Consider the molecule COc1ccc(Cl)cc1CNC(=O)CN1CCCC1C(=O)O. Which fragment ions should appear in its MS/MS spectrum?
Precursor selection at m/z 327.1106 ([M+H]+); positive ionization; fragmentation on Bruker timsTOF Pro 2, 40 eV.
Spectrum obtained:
#m/z,intensidad (%),asignación
70.0659,6,C4H8N+
82.0657,27,C5H8N+
84.0813,6,C5H10N+
89.0390,2,C7H5+
91.0542,3,C7H7+
100.0762,96,C5H10NO+
125.0157,49,C7H6Cl+
127.0315,9,C7H8Cl+
128.0713,100,C6H10NO2+
155.0266,62,C8H8ClO+
281.1048,9,C14H18ClN2O2+
